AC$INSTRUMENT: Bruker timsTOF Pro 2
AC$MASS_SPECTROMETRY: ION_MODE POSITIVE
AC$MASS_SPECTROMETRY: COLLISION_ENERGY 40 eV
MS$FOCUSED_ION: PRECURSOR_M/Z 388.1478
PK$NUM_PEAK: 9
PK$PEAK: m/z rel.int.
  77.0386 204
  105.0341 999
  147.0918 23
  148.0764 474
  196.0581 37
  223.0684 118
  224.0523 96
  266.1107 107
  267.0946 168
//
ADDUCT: [M+H]+
FORMULA: C20H19F2N3O3
FRAGMENTS: 267.0946 C13H13F2N2O2+, 266.1107 C13H14F2N3O+, 224.0523 C11H8F2NO2+, 223.0684 C11H9F2N2O+, 77.0386 C6H5+
DIAGNOSTIC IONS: 77.0386 = phenyl
SMILES: O=C(NCCNC(=O)C1CCN(c2ccc(F)c(F)c2)C1=O)c1ccccc1
